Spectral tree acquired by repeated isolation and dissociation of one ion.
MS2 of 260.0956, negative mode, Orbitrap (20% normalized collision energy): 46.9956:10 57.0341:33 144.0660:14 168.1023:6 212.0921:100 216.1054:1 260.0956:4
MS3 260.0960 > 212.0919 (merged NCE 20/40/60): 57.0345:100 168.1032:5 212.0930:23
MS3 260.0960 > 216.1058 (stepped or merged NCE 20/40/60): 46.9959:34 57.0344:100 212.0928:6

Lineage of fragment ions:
C11H18NO4S- -(CH4S)-> C10H14NO4-
C11H18NO4S- -(CO2)-> C10H18NO2S-
ADDUCT	[M-H]-
FORMULA	C11H19NO4S
SMILES	CSCC(C)C(=O)N1CCOCC1CC(=O)O
